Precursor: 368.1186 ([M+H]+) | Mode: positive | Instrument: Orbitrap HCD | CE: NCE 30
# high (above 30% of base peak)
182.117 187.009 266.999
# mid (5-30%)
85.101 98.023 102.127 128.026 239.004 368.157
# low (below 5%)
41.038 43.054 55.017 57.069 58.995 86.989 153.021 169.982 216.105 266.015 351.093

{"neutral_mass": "367.1121", "precursor_ion": "C17H23ClN3O2S+", "fragments": "266.999 C11H8ClN2O2S+, 239.004 C10H8ClN2OS+, 187.009 C7H8ClN2S+, 182.117 C10H16NO2+, 98.023 C4H4NO2+", "diagnostic_ions": "57.069 = butyl cation", "formula": "C17H22ClN3O2S", "rdbe": "8", "groups": "amide; aniline nitrogen; thioether; benzene ring; aryl chloride", "smiles": "N1=C(Nc2ccc(Cl)cc2)SC(CC(=O)NCCCCCC)C1=O"}
